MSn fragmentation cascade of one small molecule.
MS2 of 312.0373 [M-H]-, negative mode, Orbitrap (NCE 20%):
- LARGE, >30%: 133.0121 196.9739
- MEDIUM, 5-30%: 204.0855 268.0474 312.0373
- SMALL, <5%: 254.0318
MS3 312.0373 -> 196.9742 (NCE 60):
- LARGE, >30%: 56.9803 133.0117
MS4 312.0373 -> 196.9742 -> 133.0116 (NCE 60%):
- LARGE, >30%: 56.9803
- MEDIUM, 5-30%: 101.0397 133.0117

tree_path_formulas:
C13H14NO4S2- -(C5H9NO2)-> C8H5O2S2- -(O2S)-> C8H5S-
Formula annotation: C13H15NO4S2. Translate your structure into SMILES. CCCN(CC(=O)O)S(=O)(=O)c1csc2ccccc12.
